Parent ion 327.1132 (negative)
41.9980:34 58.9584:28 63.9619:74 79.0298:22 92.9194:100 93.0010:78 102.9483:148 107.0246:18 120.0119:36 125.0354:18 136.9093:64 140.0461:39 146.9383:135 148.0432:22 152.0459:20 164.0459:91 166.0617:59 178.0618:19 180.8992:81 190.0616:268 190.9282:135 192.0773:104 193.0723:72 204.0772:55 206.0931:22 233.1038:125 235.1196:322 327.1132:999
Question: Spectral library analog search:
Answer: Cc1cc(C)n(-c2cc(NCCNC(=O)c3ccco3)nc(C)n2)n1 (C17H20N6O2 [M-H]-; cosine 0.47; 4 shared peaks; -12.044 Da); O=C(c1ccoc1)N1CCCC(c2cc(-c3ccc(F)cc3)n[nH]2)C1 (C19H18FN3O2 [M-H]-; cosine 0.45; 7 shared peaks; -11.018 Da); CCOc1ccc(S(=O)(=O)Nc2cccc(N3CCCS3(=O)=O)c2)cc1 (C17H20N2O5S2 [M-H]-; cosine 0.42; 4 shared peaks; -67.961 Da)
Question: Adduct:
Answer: [M-H]-
Question: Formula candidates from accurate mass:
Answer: C13H20N4O4S (-0.2 ppm), C13H26ClO5P (-0.5 ppm), C11H14F2N8O2 (-0.9 ppm); 28 CHNOPSFCl formulas within 5 ppm
Question: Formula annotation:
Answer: C13H20N4O4S
Question: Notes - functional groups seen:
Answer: sulfonamide, pyrrolidine, pyrimidine
Question: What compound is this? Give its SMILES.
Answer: C1C2CN(c3cc(=O)n(C)c(=O)[nH]3)CC2CN1S(=O)(=O)CC
Question: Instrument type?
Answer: Orbitrap ID-X
Question: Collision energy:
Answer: stepped or merged NCE 20/60
